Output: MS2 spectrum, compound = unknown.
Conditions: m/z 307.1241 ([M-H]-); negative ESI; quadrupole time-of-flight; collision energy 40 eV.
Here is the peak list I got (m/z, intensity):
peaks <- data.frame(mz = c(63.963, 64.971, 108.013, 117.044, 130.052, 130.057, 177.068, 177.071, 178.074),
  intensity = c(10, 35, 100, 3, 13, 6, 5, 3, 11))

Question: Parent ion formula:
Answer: C14H19N4O2S-
Question: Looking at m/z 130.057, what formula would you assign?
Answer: C5H10N2S-
Question: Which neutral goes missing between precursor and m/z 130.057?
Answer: C9H9N2O2
Question: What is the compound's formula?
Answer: C14H20N4O2S
Question: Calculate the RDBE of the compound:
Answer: 7
Question: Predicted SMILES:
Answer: CCNS(=O)(=O)C1CCN(Cc2cccc3cn[nH]c23)C1
